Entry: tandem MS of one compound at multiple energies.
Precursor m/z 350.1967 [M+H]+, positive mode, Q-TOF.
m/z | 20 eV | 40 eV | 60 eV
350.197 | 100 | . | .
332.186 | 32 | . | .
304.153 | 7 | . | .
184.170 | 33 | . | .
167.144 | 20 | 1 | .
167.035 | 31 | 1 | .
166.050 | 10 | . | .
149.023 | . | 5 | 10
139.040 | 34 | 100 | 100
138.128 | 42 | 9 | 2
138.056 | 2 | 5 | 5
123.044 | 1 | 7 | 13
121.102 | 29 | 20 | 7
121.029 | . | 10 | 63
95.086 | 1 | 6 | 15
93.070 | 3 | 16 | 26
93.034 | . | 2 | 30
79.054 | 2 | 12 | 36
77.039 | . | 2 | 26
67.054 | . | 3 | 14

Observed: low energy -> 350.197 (C19H28NO5+) base peak; high energy -> 139.040 (C7H7O3+) base peak.
FRAGMENTS	332.186 C19H26NO4+; 184.170 C11H22NO+; 167.144 C11H19O+; 167.035 C8H7O4+; 149.023 C8H5O3+; 139.040 C7H7O3+; 138.128 C9H16N+; 123.044 C7H7O2+
FORMULA	C19H27NO5
SMILES	o1cc(C)c(C(=O)NC2CC(OCC)C23CCCCC3)c1CC(=O)O
